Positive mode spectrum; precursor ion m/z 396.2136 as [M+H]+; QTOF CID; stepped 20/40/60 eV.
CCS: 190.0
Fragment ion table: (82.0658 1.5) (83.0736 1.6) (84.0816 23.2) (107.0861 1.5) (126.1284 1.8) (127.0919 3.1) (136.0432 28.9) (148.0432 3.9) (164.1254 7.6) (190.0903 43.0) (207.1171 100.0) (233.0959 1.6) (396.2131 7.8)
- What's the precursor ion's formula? C17H32F2N3O3S+
- Suggest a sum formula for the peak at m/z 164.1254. C8H16F2N+
- What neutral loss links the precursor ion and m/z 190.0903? C9H16F2N2O
- Formula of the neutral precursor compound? C17H31F2N3O3S
- Double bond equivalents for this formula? 3
- Propose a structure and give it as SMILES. FC1(F)CCC(C(C)NC(=O)NC2CCN(S(=O)(=O)CCC)CC2)CC1
